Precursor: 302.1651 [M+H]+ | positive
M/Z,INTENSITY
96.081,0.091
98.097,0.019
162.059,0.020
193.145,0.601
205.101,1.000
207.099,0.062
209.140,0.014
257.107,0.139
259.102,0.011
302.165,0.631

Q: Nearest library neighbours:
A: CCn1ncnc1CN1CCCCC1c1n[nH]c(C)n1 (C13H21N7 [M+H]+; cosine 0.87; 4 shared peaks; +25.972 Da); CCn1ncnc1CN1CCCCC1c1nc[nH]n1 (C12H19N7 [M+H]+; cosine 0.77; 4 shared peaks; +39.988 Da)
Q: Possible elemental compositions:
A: C12H20F5N3 (+0.3 ppm), C9H24FN5O3S (-1.9 ppm), C12H23N5O2S (+1.9 ppm), C7H18F3N9O (-2.7 ppm); 19 CHNOPSFCl formulas within 10 ppm
Q: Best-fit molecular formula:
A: C12H23N5O2S
Q: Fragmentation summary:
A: 257.107 C10H17N4O2S+; 205.101 C8H17N2O2S+; 193.145 C10H17N4+
Q: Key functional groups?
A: tertiary amine, sulfonamide, piperidine
Q: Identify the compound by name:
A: 1-[(1-ethyl-1H-1,2,4-triazol-5-yl)methyl]-N,N-dimethylpiperidine-3-sulfonamide
Q: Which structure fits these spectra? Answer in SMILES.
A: c1nc(CN2CCCC(S(=O)(=O)N(C)C)C2)n(CC)n1
Q: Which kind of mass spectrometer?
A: Bruker timsTOF Pro 2
Q: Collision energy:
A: 20 eV
Q: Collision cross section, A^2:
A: 165.2
